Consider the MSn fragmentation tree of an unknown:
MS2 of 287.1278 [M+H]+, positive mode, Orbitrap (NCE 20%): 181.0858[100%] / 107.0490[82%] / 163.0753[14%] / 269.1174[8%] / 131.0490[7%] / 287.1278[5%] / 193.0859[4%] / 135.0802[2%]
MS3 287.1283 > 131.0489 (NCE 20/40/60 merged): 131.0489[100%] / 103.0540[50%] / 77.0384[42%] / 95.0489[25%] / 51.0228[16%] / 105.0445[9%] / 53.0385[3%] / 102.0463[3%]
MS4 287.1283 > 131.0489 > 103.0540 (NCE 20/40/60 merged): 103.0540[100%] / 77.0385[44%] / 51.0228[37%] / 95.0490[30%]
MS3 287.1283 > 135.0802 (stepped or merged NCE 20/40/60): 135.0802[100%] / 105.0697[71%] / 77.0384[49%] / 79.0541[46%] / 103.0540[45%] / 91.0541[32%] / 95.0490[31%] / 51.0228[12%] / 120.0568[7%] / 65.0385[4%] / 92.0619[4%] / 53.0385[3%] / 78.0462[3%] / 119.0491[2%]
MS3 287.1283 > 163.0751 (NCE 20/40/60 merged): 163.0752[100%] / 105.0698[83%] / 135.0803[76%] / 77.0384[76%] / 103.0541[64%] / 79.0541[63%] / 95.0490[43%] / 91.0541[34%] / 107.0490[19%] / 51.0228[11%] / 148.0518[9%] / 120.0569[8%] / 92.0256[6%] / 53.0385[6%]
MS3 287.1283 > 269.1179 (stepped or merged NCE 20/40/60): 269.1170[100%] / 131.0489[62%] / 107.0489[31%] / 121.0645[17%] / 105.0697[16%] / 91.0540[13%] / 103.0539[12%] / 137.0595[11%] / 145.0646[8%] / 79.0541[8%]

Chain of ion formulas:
C17H19O4+ -(C8H12O3)-> C9H7O+ -(CO)-> C8H7+
C17H19O4+ -(C8H8O3)-> C9H11O+
C17H19O4+ -(C7H8O2)-> C10H11O2+
C17H19O4+ -(H2O)-> C17H17O3+
{"formula": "C17H18O4", "smiles": "c1(CCC(=O)c2c(OC)cccc2OC)ccc(O)cc1"}
